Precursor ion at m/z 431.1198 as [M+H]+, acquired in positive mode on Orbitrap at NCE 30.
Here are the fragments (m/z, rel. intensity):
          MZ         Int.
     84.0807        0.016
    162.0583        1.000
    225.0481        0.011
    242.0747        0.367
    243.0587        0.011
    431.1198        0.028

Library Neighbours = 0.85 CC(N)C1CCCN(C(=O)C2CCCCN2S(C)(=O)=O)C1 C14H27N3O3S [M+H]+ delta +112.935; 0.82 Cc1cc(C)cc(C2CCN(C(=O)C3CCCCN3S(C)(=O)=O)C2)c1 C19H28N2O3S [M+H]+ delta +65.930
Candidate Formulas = C20H22N4O3S2 (-1.9 ppm), C18H13F3N8O2 (+2.7 ppm), C18H27ClF3O2PS (+3.5 ppm), C11H23Cl2F3N6O4 (+3.6 ppm), C13H19F4N6O4P (-3.8 ppm); 133 CHNOPSFCl formulas within 5 ppm
Formula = C20H22N4O3S2
Precursor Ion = C20H23N4O3S2+
Fragments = 242.0747 C13H12N3S+; 162.0583 C6H12NO2S+
Groups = amide; sulfonamide; benzene ring; pyridine; piperidine; thiazole
Smiles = O=S(C)(=O)N1CCCCC1C(=O)N(Cc1ccccn1)c1nc2ccccc2s1
